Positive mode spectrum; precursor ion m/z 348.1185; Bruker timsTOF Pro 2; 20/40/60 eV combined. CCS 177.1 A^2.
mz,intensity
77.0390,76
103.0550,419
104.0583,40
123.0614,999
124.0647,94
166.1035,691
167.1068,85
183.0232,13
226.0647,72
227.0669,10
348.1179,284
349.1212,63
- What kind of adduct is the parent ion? [M+H]+
- Anyone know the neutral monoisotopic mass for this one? 347.1104
- Top-ranked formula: C17H18FN3O2S
- Peak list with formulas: 226.0647 C9H12N3O2S+, 166.1035 C10H13FN+, 123.0614 C8H8F+, 77.0390 C6H5+
- From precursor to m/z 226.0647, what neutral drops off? C8H7F
- Hydrogen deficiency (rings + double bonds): 10
- Which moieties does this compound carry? tertiary amine; sulfonamide; benzene ring; aryl fluoride
- Resolved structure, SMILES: CN(CCc1ccc(F)cc1)CC1=Nc2ccccc2S(=O)(=O)N1
